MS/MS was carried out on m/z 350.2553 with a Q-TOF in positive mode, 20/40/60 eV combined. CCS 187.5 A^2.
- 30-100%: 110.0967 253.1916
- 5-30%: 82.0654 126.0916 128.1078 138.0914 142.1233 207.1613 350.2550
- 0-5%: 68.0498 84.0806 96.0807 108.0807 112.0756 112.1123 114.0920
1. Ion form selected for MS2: [M+H]+
2. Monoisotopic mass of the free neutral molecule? 349.2478
3. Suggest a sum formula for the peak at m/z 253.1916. C14H25N2O2+
4. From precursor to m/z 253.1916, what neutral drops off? C4H7N3
5. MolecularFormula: C18H31N5O2
6. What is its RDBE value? 6
7. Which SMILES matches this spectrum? Cc1nc(C)n(CC2CCCN2C(C)C(=O)N2CC(C)OC(C)C2)n1
